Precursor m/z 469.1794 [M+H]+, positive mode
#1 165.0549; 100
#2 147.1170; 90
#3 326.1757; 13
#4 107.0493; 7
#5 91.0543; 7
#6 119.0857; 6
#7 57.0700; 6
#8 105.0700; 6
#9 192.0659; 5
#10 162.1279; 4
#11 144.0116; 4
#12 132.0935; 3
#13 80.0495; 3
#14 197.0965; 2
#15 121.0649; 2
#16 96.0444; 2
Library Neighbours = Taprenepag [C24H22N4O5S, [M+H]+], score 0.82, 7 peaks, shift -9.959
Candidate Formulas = C22H30Cl2F4N2 (-0.2 ppm), C25H28N2O5S (+0.5 ppm), C20H31F3N2O3S2 (-1.5 ppm), C20H35Cl2N2O4P (+2.1 ppm), C22H27ClF2N4O3 (-4.0 ppm); 145 CHNOPSFCl formulas within 5 ppm
Formula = C25H28N2O5S
Name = Evatanepag
Smiles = CC(C)(C)c1ccc(CN(Cc2cccc(OCC(=O)O)c2)S(=O)(=O)c2cccnc2)cc1
Instrument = Orbitrap ID-X
Collision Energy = NCE 45%
